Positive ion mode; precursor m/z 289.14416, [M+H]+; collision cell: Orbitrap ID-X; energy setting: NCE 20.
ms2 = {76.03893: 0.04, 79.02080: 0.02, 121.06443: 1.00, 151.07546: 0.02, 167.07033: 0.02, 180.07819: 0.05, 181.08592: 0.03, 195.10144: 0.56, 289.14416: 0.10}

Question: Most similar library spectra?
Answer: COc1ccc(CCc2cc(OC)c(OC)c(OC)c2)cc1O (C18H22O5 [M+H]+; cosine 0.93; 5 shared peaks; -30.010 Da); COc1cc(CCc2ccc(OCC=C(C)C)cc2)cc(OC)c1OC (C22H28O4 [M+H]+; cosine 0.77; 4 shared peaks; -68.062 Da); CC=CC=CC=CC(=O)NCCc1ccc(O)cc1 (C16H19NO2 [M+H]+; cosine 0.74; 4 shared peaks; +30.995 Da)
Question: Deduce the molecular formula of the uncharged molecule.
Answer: C17H20O4
Question: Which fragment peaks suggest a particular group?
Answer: 121.06443 = methoxybenzyl
Question: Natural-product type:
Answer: Shikimates and Phenylpropanoids; Stilbenoids
Question: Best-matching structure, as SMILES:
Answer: COc1cc(CCc2ccccc2O)cc(OC)c1OC
Question: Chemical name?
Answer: Batatasin V
Question: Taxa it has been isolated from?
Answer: Empetrum nigrum, Dioscorea preussii and others
